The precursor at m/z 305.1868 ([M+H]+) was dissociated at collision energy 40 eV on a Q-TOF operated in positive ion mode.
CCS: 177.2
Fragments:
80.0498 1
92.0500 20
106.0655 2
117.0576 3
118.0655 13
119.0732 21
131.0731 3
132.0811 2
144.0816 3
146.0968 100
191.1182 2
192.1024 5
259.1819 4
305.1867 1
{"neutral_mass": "304.1787", "precursor_ion": "C17H25N2O3+", "fragments": "192.1024 C11H14NO2+, 146.0968 C10H12N+, 119.0732 C8H9N+, 118.0655 C8H8N+, 92.0500 C6H6N+", "formula": "C17H24N2O3", "rdbe": "7", "groups": "carboxylic acid; amide; pyridine", "smiles": "CC(C)CC(NC(=O)C1(c2cccnc2)CCCC1)C(=O)O"}
